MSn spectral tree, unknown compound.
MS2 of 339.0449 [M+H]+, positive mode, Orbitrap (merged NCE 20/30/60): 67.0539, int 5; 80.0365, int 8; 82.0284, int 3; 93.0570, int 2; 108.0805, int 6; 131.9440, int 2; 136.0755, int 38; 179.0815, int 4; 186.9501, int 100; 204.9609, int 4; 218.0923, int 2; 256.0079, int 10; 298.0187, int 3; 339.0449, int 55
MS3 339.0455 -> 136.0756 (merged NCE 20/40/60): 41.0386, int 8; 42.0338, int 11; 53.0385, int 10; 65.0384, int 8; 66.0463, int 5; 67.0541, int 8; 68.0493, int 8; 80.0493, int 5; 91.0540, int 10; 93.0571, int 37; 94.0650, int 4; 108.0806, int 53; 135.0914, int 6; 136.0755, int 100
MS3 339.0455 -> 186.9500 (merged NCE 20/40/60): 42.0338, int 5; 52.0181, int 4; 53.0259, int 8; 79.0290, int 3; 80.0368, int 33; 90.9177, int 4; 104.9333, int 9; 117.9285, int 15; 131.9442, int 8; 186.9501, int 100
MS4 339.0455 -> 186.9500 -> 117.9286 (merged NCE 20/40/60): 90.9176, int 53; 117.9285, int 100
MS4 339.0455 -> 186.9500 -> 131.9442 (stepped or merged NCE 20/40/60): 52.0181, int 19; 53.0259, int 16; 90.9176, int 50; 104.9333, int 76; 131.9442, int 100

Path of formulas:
C13H16BrN4O2+ -(C5H6BrN3O)-> C8H10NO+
C13H16BrN4O2+ -(C8H12N2O)-> C5H4BrN2O+ -(C2HNO)-> C3H3BrN+
What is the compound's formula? C13H15BrN4O2. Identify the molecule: 5-[1-(4-BROMO-1-METHYL-1H-PYRAZOLE-5-CARBONYL)PYRROLIDIN-2-YL]-3-METHYL-1,2-OXAZOLE. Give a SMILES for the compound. Cc1cc(C2CCCN2C(=O)c2c(Br)cnn2C)on1.
